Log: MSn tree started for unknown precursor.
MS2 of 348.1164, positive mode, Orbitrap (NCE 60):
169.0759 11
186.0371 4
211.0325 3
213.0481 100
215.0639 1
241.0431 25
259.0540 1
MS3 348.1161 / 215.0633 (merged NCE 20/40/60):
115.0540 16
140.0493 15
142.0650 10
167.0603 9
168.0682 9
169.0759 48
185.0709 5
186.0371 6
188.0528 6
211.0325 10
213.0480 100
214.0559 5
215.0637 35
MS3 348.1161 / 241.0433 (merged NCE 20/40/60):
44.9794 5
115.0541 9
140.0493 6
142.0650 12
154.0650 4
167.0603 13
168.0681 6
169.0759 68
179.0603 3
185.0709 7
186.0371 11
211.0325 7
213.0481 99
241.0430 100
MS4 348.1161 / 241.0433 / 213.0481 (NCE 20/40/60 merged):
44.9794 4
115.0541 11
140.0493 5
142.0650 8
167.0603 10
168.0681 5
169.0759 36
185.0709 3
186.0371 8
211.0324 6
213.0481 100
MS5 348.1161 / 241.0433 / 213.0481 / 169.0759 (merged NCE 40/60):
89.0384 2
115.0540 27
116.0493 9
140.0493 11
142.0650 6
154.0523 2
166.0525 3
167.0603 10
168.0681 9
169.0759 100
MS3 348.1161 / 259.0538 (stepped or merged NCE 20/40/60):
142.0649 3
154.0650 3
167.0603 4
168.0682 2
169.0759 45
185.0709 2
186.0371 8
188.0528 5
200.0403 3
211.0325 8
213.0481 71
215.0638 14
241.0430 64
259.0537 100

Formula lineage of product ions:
C20H18N3OS+, minus C8H7NO gives C12H11N2S+
C20H18N3OS+, minus C7H9N gives C13H9N2OS+, minus CO gives C12H9N2S+, minus CS gives C11H9N2+
Question: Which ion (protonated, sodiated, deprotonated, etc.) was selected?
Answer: [M+H]+
Question: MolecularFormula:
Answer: C20H17N3OS
Question: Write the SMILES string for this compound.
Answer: Cc1cccc2cc3c(N)c(C(=O)NCc4ccccc4)sc3nc12
